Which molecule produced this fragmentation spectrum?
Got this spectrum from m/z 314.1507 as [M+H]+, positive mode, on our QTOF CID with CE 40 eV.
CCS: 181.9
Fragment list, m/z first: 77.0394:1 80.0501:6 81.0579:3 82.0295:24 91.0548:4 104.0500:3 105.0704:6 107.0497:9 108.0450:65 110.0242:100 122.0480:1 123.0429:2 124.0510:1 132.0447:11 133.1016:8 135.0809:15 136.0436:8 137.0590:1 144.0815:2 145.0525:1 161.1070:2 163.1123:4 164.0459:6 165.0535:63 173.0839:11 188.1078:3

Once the [M+H]+ adduct is accounted for, M = 314.1507 - 1.0073 = 313.1434 Da.
10 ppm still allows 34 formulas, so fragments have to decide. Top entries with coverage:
C14H20FN3O4 -1.2 ppm, 99%
C17H19N3O3 +2.5 ppm, 97%
C12H20ClN7O +5.2 ppm, 97%
C10H16FN9O2 +7.4 ppm, 99%
C14H23N3O3S -8.3 ppm, 99%
Fragment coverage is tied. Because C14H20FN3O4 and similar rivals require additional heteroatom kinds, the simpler C17H19N3O3 is chosen (+2.5 ppm; RDBE 10).
Breaking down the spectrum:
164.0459 C7H6N3O2+, loss of C10H14O
163.1123 C11H15O+, loss of C6H5N3O2
135.0809 C9H11O+, loss of C8H9N3O2
133.1016 C10H13+, loss of C7H7N3O3
107.0497 C7H7O+, loss of C10H13N3O2
105.0704 C8H9+, loss of C9H11N3O3
91.0548 C7H7+, loss of C10H13N3O3
82.0295 C4H4NO+, loss of C13H16N2O2
Annotation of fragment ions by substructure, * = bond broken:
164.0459 *Cc1nnc(-c2ocnc2C)o1
163.1123 *COc1ccc(C(C)(C)C)cc1
133.1016 *c1ccc(C(C)(C)C)cc1
107.0497 *COc1ccc(*)cc1
Formula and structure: C17H19N3O3; Cc1ncoc1-c1nnc(COc2ccc(C(C)(C)C)cc2)o1
